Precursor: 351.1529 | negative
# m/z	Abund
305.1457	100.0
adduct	[M+HCOO]-
formula	C17H20F2N2O
neutral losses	CH2O2 (formic acid from the adduct) to 305.1457
smiles	CC1(C)CCC(NC(=O)c2cc3c(F)cc(F)cc3[nH]2)CC1
instrument	Orbitrap ID-X
collision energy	15% (normalized)
